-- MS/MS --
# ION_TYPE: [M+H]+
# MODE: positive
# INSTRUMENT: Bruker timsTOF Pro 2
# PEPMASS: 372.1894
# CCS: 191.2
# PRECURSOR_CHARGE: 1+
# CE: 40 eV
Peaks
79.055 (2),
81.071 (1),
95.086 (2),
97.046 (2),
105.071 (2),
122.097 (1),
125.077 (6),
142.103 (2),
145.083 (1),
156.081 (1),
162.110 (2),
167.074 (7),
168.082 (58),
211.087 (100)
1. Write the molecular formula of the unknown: C21H23F2N3O
2. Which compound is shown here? 3-{1,1-difluorospiro[2.5]octan-6-yl}-1-{[3-(pyridin-2-yl)phenyl]methyl}urea
3. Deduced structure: O=C(NCc1cccc(-c2ccccn2)c1)NC1CCC2(CC1)CC2(F)F
